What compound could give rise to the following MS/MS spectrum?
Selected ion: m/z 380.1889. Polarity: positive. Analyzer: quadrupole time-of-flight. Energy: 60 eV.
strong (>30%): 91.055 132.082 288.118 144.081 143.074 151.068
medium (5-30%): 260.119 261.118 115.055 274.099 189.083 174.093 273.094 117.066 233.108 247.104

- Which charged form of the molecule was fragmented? [M+H]+
- What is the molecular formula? C21H22FN5O
- Rings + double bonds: 13
- What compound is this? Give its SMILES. Cc1ccc(-n2nnc(C(=O)N3CCCN(C)c4ccc(F)cc43)c2C)cc1
